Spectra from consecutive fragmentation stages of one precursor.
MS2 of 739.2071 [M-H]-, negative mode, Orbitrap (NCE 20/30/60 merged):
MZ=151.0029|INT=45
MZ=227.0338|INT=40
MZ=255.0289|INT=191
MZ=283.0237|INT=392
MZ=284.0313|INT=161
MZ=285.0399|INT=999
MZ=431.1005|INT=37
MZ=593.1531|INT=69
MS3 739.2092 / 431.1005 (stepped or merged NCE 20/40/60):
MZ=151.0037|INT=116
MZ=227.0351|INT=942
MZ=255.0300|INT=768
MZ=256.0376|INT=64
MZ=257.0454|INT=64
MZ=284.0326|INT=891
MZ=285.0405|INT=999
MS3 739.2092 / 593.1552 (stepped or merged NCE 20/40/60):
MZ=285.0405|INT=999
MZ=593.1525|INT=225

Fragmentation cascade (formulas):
C33H39O19-, minus C12H20O9 gives C21H19O10-
C33H39O19-, minus C6H10O4 gives C27H29O15-
FORMULA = C33H40O19
CLASS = Phenylpropanoids and polyketides > Flavonoids
SMILES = c1(-c2oc3cc(OC4OC(C)C(O)C(O)C4OC4OC(CO)C(O)C(O)C4O)cc(O)c3c(=O)c2OC2OC(C)C(O)C(O)C2O)ccc(O)cc1
NAME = Grosvenorine
